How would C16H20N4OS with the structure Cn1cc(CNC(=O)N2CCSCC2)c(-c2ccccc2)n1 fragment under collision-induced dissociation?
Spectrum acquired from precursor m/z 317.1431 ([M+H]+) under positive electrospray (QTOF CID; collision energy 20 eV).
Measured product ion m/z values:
Ion m/z	Abundance	ion
104.053	0.07	C4H10NS+
159.092	1.00	C10H11N2+
171.092	0.26	C11H11N2+
214.098	0.36	C12H12N3O+
317.144	0.47	C16H21N4OS+
CCS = 179.8
